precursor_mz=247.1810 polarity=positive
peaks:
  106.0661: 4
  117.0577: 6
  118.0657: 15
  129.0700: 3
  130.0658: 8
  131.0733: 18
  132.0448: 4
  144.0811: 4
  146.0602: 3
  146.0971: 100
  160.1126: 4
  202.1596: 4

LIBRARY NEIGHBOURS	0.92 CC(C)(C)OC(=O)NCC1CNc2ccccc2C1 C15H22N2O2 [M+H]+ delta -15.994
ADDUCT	[M+H]+
NEUTRAL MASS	246.1732
CANDIDATE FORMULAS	C15H22N2O (+2.1 ppm), C12H23FN2O2 (-2.6 ppm), C13H27O2P (-4.6 ppm), C14H27ClO (-5.4 ppm), C8H19FN8 (+8.3 ppm)
FORMULA	C15H22N2O
SMILES	CC(C)CN1c2ccccc2C(C(N)=O)CC1C
NAME	2-methyl-1-(2-methylpropyl)-1,2,3,4-tetrahydroquinoline-4-carboxamide
INSTRUMENT	Bruker timsTOF Pro 2
COLLISION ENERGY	40 eV
CCS	155.2
